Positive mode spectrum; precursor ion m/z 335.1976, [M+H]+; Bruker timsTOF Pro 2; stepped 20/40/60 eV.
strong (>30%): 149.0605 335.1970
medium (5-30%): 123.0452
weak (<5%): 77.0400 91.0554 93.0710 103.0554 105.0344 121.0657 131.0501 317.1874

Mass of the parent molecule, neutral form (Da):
334.1893
State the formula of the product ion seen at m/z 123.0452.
C7H7O2+
From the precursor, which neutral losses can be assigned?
H2O (water) to 317.1874
Give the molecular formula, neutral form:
C18H26N2O4
Compound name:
2-{1-[(2,3-dihydro-1,4-benzodioxin-6-yl)methyl]-3-hydroxypiperidin-3-yl}-N,N-dimethylacetamide
Identify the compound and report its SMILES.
CN(C)C(=O)CC1(O)CCCN(Cc2ccc3c(c2)OCCO3)C1
